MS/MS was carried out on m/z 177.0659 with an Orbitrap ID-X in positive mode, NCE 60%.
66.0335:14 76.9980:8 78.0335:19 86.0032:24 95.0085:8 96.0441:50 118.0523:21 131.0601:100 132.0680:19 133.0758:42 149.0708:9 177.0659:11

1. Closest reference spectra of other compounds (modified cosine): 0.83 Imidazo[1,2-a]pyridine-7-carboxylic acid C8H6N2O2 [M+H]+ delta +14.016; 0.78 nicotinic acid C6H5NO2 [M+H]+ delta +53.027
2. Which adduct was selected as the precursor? [M+H]+
3. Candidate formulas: C9H8N2O2 (+0.3 ppm)
4. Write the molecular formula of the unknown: C9H8N2O2
5. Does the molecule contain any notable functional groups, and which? carboxylic acid, pyridine, imidazole
6. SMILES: Cc1cnc2cc(C(=O)O)ccn12
7. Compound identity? 3-METHYLIMIDAZO[1,2-A]PYRIDINE-7-CARBOXYLIC ACID
